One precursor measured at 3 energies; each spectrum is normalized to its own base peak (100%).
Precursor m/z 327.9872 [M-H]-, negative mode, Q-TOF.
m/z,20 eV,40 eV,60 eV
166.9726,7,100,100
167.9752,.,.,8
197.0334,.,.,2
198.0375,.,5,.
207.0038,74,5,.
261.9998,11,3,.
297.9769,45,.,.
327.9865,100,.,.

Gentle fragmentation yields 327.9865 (C13H11ClNO3S2-) as the main ion, while stronger fragmentation makes 166.9726 (C8H4ClS-) the main ion.
{"fragments": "297.9769 C12H9ClNO2S2-, 261.9998 C12H8NO2S2-, 166.9726 C8H4ClS-", "formula": "C13H12ClNO3S2", "smiles": "c1(Cl)c(S(=O)(=O)NC2C3COCC32)sc2ccccc12", "name": "3-chloro-N-[(1R,5S,6R)-3-oxabicyclo[3.1.0]hexan-6-yl]-1-benzothiophene-2-sulfonamide"}
